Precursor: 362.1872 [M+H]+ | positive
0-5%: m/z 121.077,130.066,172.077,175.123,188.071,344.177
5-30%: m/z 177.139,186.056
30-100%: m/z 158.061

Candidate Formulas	C22H23N3O2 (+2.5 ppm), C12H30ClFN5O2P (-2.9 ppm), C14H27N5O4S (+4.3 ppm), C14H28ClN7S (-4.5 ppm), C14H30F3N3S2 (-9.4 ppm); 57 CHNOPSFCl formulas within 10 ppm
Formula	C22H23N3O2
Fragments	186.056 C11H8NO2+, 177.139 C11H17N2+, 175.123 C11H15N2+, 158.061 C10H8NO+, 130.066 C9H8N+
Smiles	O=C(Cc1cc2ccccc2[nH]c1=O)Nc1ccccc1N1CCCCC1
Instrument	Bruker timsTOF Pro 2
Collision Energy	40 eV
Ccs	187.8
